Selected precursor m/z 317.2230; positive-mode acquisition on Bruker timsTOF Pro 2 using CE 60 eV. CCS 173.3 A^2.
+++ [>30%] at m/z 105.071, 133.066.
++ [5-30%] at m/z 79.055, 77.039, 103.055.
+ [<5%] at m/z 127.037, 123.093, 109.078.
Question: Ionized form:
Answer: [M+H]+
Question: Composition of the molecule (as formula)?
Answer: C19H28N2O2
Question: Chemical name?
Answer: 1-(2,3-dimethylbenzoyl)-4-(morpholin-4-yl)azepane
Question: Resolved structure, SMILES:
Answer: Cc1cccc(C(=O)N2CCCC(N3CCOCC3)CC2)c1C
